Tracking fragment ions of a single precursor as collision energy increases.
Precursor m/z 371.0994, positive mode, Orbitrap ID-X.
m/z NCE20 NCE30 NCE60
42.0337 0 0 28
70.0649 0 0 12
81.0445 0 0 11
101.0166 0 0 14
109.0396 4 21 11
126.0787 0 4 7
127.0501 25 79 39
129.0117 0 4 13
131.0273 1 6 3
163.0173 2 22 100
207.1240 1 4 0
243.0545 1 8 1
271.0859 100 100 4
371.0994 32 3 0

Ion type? [M+H]+
Annotated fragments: 271.0859 C10H15N4O3S+; 129.0117 C4H5N2OS+; 101.0166 C3H5N2S+; 81.0445 C4H5N2+; 70.0649 C4H8N+; 42.0337 C2H4N+
Which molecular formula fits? C12H17F3N4O4S
Identify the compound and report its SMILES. n1(C)cnc(S(=O)(=O)N2CCCN(C(=O)OCC(F)(F)F)CC2)c1
